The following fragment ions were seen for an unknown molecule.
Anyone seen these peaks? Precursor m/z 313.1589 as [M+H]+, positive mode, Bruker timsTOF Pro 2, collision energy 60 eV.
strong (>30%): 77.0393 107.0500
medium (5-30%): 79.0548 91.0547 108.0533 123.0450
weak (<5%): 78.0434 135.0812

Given [M+H]+, one obtains M = 313.1589 - 1.0073 = 312.1516 Da.
34 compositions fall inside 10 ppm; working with C15H24N2O3S (+2.8 ppm; RDBE 5).
Annotated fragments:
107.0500 C7H7O+, loss of C8H18N2O2S
91.0547 C7H7+, loss of C8H18N2O3S
79.0548 C6H7+, loss of C9H18N2O3S
77.0393 C6H5+, loss of C9H20N2O3S; phenyl
Fragment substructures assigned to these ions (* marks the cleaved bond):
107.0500 *Oc1ccc(*)c(C)c1
91.0547 *c1ccc(*)c(C)c1
Identified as CCOc1ccc(S(=O)(=O)N2CCCC(NC)C2)c(C)c1 (molecular formula C15H24N2O3S).
